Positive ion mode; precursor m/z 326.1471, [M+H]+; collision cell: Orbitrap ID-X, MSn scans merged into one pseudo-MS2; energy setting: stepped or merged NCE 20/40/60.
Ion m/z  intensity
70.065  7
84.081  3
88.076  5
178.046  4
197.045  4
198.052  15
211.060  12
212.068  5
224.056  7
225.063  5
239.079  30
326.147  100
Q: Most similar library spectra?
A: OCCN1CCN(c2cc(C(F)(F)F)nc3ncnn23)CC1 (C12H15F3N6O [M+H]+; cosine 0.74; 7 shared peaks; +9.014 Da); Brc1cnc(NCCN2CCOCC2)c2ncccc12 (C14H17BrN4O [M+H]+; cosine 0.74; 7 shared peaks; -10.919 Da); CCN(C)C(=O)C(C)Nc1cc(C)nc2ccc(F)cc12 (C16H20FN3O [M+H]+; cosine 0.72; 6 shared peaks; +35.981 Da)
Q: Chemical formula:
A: C16H18F3N3O
Q: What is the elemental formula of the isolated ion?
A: C16H19F3N3O+
Q: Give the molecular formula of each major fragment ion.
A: 239.079 C12H10F3N2+, 224.056 C11H7F3N2+, 198.052 C10H7F3N+, 88.076 C4H10NO+, 70.065 C4H8N+
Q: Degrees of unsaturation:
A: 8
Q: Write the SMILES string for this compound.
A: OCCN1CCN(c2ccnc3cc(C(F)(F)F)ccc23)CC1
